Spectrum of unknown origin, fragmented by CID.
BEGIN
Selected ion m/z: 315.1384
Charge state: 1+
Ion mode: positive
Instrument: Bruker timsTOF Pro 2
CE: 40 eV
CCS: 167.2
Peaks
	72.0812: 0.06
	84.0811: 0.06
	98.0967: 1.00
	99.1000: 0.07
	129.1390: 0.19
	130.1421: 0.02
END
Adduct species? [M+H]+
Determine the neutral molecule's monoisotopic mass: 314.1300
Formula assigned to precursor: C14H23N2O4S+
Can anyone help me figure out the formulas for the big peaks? 129.1390 C7H17N2+, 98.0967 C6H12N+, 84.0811 C5H10N+, 72.0812 C4H10N+
What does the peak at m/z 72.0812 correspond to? C4H10N+
What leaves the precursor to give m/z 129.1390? C7H6O4S
Anyone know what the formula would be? C14H22N2O4S
double_bond_equivalents: 5
What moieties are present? phenol, methoxy, tertiary amine, sulfonamide, benzene ring, pyrrolidine
Top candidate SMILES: COc1cccc(O)c1S(=O)(=O)N(C)CCN1CCCC1
Give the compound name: 2-hydroxy-6-methoxy-N-methyl-N-[2-(pyrrolidin-1-yl)ethyl]benzene-1-sulfonamide
